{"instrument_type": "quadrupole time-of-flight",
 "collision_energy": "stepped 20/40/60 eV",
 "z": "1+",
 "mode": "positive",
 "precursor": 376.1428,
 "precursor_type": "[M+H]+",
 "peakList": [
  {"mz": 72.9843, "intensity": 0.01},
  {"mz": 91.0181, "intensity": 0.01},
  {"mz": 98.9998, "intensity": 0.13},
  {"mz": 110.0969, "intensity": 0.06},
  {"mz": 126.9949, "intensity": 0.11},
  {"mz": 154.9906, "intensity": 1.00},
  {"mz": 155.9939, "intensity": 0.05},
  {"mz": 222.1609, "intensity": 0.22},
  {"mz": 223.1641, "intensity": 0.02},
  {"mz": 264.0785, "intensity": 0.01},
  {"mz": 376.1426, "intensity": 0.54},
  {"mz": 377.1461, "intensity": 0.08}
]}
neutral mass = 375.1350
candidate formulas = C19H22ClN3O3 (+1.5 ppm), C12H24F2N3O6P (-4.1 ppm), C13H23ClN7O2P (+4.2 ppm), C12H21N7O5S (+8.1 ppm), C23H22NO2P (-8.8 ppm); 99 CHNOPSFCl formulas within 10 ppm
formula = C19H22ClN3O3
fragments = 222.1609 C12H20N3O+; 154.9906 C7H4ClO2+; 98.9998 C5H4Cl+
smiles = CC(C)c1noc(C23CCCC2CN(C(=O)c2ccc(O)c(Cl)c2)C3)n1
